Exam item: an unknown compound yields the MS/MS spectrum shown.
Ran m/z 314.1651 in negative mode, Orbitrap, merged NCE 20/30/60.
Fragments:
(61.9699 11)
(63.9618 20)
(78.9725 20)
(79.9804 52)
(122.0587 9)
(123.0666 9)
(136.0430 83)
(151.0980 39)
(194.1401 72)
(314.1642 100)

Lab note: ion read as [M-H]-, so M = 314.1651 + 1.0073 = 315.1724 Da.
Q: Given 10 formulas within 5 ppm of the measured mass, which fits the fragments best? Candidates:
C13H25N5O2S -1.6 ppm, 100%
C10H23F2N5O4 +1.8 ppm, 26%
C11H19F2N9 -2.4 ppm, 67%
C13H22F5N3 -3.2 ppm, 0%
C21H21N3 -3.7 ppm, 0%
Note: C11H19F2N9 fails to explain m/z 79.9804, but C13H25N5O2S accounts for it as H2NO2S-.
Since C13H25N5O2S explains more fragment intensity than any rival, it was chosen (-1.6 ppm, RDBE 4).
Product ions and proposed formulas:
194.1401 C9H16N5-, loss of C4H8O2S
151.0980 C7H11N4-, loss of C6H13NO2S
136.0430 C4H10NO2S-, loss of C9H14N4
79.9804 H2NO2S-, loss of C13H22N4
78.9725 HNO2S-, loss of C13H23N4
63.9618 O2S-, loss of C13H24N5
61.9699 NOS-, loss of C13H24N4O
Give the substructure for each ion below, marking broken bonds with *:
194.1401 *NCCNc1cc(NCC)nc(C)n1
151.0980 *Nc1cc(NCC)nc(C)n1
136.0430 *NS(=O)(=O)CCCC
79.9804 *NS(*)(=O)=O
So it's CCCCS(=O)(=O)NCCNc1cc(NCC)nc(C)n1, which fits C13H25N5O2S.
